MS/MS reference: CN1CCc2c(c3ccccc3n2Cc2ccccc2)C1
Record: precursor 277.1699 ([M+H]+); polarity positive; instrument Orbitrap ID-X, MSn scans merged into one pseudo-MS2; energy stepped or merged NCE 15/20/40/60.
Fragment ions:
Peak m/z:
91.054, 234.128, 65.038, 44.049, 277.170, 63.023, 51.023
Height:
100, 57, 25, 7, 3, 3, 3
label:
C7H7+, C17H16N+, -, C2H6N+, C19H21N2+, -, C4H3+
